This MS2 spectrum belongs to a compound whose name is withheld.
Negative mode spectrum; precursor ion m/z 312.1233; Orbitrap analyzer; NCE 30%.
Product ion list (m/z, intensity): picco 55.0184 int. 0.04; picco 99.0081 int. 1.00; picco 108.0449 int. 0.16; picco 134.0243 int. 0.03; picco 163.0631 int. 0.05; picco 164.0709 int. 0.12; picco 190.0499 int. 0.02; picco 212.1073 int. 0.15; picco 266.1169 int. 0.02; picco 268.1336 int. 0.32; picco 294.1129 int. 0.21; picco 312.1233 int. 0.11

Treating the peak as [M-H]- leaves a neutral of 312.1233 + 1.0073 = 313.1306 Da.
The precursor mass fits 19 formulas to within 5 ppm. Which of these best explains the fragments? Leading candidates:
C8H17F2N7O4 -1.4 ppm, 98%
C18H19NO4 -2.7 ppm, 100%
C9H21FN5O4P -3.0 ppm, 93%
Formula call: C18H19NO4 | -2.7 ppm | RDBE 10
Formulas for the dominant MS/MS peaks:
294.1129 C18H16NO3-, loss of water (H2O)
268.1336 C17H18NO2-, loss of carbon dioxide (CO2)
212.1073 C14H14NO-, loss of C4H4O3
164.0709 C9H10NO2-, loss of C9H8O2
163.0631 C9H9NO2-, loss of C9H9O2
134.0243 C7H4NO2-, loss of C11H14O2
108.0449 C6H6NO-, loss of C12H12O3
99.0081 C4H3O3-, loss of C14H15NO
55.0184 C3H3O-, loss of C15H15NO3
Product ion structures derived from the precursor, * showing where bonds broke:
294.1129 *C(=O)CCC(=O)Nc1cccc(OCCc2ccccc2)c1
268.1336 *CCC(=O)Nc1cccc(OCCc2ccccc2)c1
212.1073 *Nc1cccc(OCCc2ccccc2)c1
134.0243 *Oc1cccc(NC(*)=O)c1
These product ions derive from O=C(O)CCC(=O)Nc1cccc(OCCc2ccccc2)c1, molecular formula C18H19NO4.
